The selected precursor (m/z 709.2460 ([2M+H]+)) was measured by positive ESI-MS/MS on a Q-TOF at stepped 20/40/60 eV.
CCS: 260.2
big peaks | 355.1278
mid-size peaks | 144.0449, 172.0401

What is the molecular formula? C17H17F3N2O3. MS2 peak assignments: 144.0449 C9H6NO+. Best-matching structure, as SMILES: CC1(C)CN(C(=O)c2cc3ccccc3c(=O)[nH]2)CC(C(F)(F)F)O1.
